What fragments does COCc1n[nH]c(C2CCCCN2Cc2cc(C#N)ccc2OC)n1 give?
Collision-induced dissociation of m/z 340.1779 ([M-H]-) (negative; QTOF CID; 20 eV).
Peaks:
112.0508 -- 8 <C4H6N3O->, 131.0374 -- 3, 132.0449 -- 2 <C8H6NO->, 213.1048 -- 8 <C13H13N2O->, 237.1153 -- 7, 239.0914 -- 5, 308.1501 -- 100 <C17H18N5O->, 340.1772 -- 61 <C18H22N5O2->
Collision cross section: 204.7
